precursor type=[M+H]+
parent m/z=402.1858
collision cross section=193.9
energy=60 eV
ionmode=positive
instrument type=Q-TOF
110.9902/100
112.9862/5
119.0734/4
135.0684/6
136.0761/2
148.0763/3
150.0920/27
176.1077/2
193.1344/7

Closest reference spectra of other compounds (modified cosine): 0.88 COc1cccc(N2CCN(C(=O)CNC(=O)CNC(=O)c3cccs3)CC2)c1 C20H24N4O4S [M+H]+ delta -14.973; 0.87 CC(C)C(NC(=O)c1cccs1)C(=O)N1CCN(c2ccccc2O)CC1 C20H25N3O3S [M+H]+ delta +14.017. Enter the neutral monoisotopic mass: 401.1773. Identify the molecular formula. C21H27N3O3S. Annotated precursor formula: C21H28N3O3S+. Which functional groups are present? amide; methoxy; aniline nitrogen; benzene ring; piperazine; thiophene. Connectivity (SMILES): COc1cccc(N2CCN(C(=O)C(NC(=O)c3cccs3)C(C)C)CC2)c1.
